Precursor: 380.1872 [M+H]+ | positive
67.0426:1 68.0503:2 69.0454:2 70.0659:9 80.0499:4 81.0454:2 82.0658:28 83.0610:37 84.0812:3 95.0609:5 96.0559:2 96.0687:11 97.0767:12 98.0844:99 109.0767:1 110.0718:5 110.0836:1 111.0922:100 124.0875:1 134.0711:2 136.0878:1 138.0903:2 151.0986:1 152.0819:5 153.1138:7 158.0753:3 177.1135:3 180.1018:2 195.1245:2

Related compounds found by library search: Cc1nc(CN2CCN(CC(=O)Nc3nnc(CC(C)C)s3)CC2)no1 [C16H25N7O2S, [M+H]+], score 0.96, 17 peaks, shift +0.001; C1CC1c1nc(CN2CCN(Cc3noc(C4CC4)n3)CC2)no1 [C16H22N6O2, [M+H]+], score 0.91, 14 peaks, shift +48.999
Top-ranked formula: C16H25N7O2S
Precursor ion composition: C16H26N7O2S+
Main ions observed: 111.0922 C6H11N2+, 98.0844 C5H10N2+, 83.0610 C4H7N2+
Enter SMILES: Cc1nc(CN2CCN(CC(=O)Nc3nnc(C(C)(C)C)s3)CC2)no1
Instrument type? Bruker timsTOF Pro 2
Which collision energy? 60 eV
CCS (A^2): 202.0
